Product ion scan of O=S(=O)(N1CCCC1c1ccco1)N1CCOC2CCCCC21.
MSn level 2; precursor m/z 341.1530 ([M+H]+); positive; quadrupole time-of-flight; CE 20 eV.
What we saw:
81.0700 9 C6H9+
117.0247 9 C4H7NOS+
121.0652 72 C8H9O+
136.0762 11 C8H10NO+
138.0918 100 C8H12NO+
140.1067 8 C8H14NO+
142.1231 12 C8H16NO+
175.0542 22
193.0646 11
221.0958 14
243.0800 27 C10H15N2O3S+
273.1271 61 C12H21N2O3S+
341.1534 84 C16H25N2O4S+
CCS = 167.9
